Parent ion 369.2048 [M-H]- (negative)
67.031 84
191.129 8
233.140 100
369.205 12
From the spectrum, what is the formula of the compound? C19H26N6O2
Can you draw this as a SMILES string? CC(=O)N1CCN(Cc2cccc(NC(=O)CCCn3cccn3)n2)CC1
Name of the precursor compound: N-{6-[(4-acetylpiperazin-1-yl)methyl]pyridin-2-yl}-4-(1H-pyrazol-1-yl)butanamide
Instrument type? Bruker timsTOF Pro 2
Collision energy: 40 eV
CCS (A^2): 196.0
